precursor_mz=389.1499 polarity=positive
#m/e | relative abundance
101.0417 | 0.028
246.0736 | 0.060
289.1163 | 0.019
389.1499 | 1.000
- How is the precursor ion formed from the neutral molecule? [M+H]+
- Formulas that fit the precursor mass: C12H25FN4O7S (-0.5 ppm), C21H22F2N2OS (+1.4 ppm), C18H23F3N2O2S (-1.6 ppm), C15H30ClO7P (+2.2 ppm), C26H19F3 (-3.3 ppm); 64 CHNOPSFCl formulas within 5 ppm
- Proposed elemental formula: C18H23F3N2O2S
- Detected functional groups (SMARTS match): amide; tertiary amine; thioether; benzene ring; trifluoromethyl
- Propose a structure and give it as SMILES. O=C(c1ccc(OC(F)(F)F)cc1)N1CCCN(C2CCSCC2)CC1
- MS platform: Orbitrap ID-X
- CE: NCE 20%
